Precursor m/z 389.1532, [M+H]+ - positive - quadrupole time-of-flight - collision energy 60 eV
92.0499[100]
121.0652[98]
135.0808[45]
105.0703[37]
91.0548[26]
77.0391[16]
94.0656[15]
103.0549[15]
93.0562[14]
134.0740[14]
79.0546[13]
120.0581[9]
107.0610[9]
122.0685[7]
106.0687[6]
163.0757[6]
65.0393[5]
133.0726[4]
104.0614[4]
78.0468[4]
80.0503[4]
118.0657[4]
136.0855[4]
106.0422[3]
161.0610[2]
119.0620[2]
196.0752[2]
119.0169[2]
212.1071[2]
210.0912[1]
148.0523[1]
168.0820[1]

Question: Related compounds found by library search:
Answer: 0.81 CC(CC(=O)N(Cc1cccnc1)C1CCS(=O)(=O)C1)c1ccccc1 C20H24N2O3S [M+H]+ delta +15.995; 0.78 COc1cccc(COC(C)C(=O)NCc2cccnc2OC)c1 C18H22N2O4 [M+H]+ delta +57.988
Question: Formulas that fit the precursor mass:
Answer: C20H24N2O4S (+0.6 ppm), C17H23ClF2N4O2 (-4.7 ppm), C23H26ClFS (+8.1 ppm); 124 CHNOPSFCl formulas within 10 ppm
Question: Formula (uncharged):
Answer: C20H24N2O4S
Question: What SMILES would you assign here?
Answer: COc1cccc(CCC(=O)N(Cc2cccnc2)C2CCS(=O)(=O)C2)c1
